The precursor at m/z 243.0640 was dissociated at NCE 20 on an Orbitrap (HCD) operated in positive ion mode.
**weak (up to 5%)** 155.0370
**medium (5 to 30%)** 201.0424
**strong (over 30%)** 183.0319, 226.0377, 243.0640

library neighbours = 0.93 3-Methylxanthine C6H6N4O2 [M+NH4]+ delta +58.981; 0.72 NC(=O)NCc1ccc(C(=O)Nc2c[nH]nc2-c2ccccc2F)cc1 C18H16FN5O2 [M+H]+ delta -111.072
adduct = [M+H]+
candidate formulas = C15H11FS (+0.7 ppm), C9H11ClN4O2 (-1.4 ppm), C7H15FN2O2S2 (+3.4 ppm), C12H12F2OS (-4.0 ppm); 14 CHNOPSFCl formulas within 5 ppm
formula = C9H11ClN4O2
smiles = N=C1CCCN1Cc1nc(O)nc(O)c1Cl
name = Tipiracil
